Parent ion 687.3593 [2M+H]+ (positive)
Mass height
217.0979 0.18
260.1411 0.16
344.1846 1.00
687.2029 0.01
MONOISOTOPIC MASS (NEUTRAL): 343.1757. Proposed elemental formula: C16H21N7O2. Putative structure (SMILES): CC(NC(=O)N1CC2CC(C1)c1cccc(=O)n1C2)c1nnnn1C. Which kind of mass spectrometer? Bruker timsTOF Pro 2. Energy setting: 20/40/60 eV combined. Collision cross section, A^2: 238.7.
